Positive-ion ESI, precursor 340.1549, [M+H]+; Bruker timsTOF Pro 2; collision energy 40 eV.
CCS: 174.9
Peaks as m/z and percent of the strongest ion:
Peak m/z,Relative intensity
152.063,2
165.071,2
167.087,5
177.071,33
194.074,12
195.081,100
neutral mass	339.1471
precursor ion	C20H22NO4+
fragments	195.081 C14H11O+, 194.074 C14H10O+, 177.071 C14H9+, 167.087 C13H11+
formula	C20H21NO4
rdbe	11
groups	carboxylic acid, amide, benzene ring, morpholine
smiles	O=C(O)CC1CN(C(=O)c2ccccc2Cc2ccccc2)CCO1
